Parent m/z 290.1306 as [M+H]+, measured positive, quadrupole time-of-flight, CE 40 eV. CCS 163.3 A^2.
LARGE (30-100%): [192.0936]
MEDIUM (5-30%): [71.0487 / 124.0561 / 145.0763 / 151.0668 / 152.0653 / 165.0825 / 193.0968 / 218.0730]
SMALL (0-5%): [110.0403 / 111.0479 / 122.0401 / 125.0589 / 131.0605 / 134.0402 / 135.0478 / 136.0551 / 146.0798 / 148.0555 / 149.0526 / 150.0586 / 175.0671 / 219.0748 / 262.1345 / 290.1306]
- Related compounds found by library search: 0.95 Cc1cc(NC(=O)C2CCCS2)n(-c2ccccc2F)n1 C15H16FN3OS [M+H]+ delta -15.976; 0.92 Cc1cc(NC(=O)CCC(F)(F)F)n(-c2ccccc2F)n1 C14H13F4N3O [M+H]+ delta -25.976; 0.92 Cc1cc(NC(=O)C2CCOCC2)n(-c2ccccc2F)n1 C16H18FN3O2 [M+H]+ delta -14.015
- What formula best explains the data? C15H16FN3O2
- Major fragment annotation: 218.0730 C11H9FN3O+, 192.0936 C10H11FN3+, 71.0487 C4H7O+
- 2D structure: Cc1cc(NC(=O)C2CCCO2)n(-c2ccccc2F)n1
